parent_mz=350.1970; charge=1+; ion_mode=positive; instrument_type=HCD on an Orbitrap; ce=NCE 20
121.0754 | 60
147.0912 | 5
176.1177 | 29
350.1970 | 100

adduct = [M+H]+
neutral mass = 349.1903
formula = C20H23N5O
precursor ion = C20H24N5O+
fragments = 176.1177 C10H14N3+; 147.0912 C9H11N2+; 121.0754 C7H9N2+
smiles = O=C(CN1CCN(c2ccccn2)CC1)N1N=CCC1c1ccccc1
